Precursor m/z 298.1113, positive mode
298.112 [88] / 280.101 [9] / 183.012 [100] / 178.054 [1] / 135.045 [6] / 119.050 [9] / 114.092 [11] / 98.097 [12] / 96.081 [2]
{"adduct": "[M+H]+", "formula": "C14H19NO4S", "fragments": "280.101 C14H18NO3S+, 183.012 C8H7O3S+, 119.050 C8H7O+, 114.092 C6H12NO+, 98.097 C6H12N+", "neutral_losses": "H2O (water) to 280.101", "groups": "alcohol; sulfonamide; benzene ring; pyrrolidine", "smiles": "CC1CN(S(=O)(=O)c2ccc3c(c2)CCO3)CC1CO", "instrument": "Bruker timsTOF Pro 2", "collision_energy": "20 eV", "ccs": "163.6"}
